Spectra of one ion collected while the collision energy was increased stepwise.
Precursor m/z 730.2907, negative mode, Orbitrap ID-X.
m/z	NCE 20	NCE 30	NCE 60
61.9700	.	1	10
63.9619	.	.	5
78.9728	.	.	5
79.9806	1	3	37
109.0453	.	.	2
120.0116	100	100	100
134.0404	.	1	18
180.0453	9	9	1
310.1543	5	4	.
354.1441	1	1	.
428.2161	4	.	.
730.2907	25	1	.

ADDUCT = [M-H]-
FORMULA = C35H46FN5O9S
NAME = Danoprevir
SMILES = C1(OC(=O)N2Cc3cccc(F)c3C2)CC2C(=O)NC3(C(=O)NS(=O)(=O)C4CC4)CC3C=CCCCCCC(NC(=O)OC(C)(C)C)C(=O)N2C1
